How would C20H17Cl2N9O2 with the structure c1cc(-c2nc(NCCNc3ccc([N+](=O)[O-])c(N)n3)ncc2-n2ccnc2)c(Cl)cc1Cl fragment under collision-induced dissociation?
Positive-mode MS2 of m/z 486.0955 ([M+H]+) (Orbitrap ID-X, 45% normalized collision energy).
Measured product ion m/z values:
69.0447   8 / 109.0634   31 / 122.0712   45 / 134.0713   67 / 135.0790   64 / 138.0536   20 / 147.0665   32 / 151.0615   5 / 152.0693   6 / 164.0693   71 / 181.0721   100 / 269.0592   13 / 296.0703   39 / 306.0311   29 / 319.0388   13 / 332.0467   59
